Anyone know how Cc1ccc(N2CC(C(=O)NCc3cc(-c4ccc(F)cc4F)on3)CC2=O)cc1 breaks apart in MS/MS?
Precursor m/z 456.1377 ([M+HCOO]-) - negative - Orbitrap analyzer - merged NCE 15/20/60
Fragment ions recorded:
44.998 85
65.998 434 "C3NO-"
113.020 31
138.015 77
160.020 352
180.026 606 "C9H4F2NO-"
291.059 999 "C14H9F2N2O3-"
410.132 299 "C22H18F2N3O3-"
